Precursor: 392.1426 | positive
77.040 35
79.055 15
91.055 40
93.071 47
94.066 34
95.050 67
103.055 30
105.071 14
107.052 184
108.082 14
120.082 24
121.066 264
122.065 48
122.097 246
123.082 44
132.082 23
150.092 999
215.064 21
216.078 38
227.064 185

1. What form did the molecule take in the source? [M+H]+
2. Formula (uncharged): C19H19F2N3O4
3. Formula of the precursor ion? C19H20F2N3O4+
4. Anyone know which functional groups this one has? methoxy, tertiary amine, benzene ring, furan
5. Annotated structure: COc1cc(-c2noc(CN3CCCc4occc4C3)n2)ccc1OC(F)F
6. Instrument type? Bruker timsTOF Pro 2
7. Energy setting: 40 eV
8. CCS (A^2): 198.0
